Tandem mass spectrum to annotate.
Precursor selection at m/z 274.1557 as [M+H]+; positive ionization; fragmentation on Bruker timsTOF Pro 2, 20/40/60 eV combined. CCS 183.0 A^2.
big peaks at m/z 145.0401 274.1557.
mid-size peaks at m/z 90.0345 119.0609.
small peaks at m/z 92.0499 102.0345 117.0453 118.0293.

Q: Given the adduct [M+H]+, what is the neutral mass? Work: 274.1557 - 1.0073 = 273.1484 Da.
The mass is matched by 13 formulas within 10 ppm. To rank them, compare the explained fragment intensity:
C15H19N3O2 +2.6 ppm, 100%
C10H20ClN7 +5.7 ppm, 74%
C7H21ClFN7O +1.5 ppm, 71%
C8H19N9S 0.0 ppm, 21%
C8H16FN9O +8.2 ppm, 21%
The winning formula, C15H19N3O2, shows a +2.6 ppm deviation and RDBE 8.
Fragment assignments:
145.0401 C8H5N2O+, loss of C7H15NO
119.0609 C7H7N2+, loss of C8H13NO2
117.0453 C7H5N2+, loss of C8H15NO2
102.0345 C7H4N+, loss of C8H16N2O2
90.0345 C6H4N+, loss of C9H16N2O2
Correct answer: c1cc(C#N)ccc1NC(=O)C(=O)NC(C)C(C)(C)C with formula C15H19N3O2
